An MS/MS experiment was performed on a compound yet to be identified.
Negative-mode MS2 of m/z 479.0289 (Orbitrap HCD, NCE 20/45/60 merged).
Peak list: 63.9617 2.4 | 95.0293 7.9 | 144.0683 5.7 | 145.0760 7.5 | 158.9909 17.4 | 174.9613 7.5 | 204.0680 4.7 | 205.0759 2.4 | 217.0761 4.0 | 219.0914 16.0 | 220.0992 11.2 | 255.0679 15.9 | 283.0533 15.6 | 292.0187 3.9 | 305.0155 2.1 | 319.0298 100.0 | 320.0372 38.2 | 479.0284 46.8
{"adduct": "[M-H]-", "neutral_mass": "480.0381", "precursor_ion": "C21H17ClFN2O4S2-", "formula": "C21H18ClFN2O4S2", "rdbe": "13", "smiles": "O=S(=O)(Nc1ccc2c(c1)N(S(=O)(=O)c1ccc(F)cc1)CCC2)c1ccccc1Cl"}
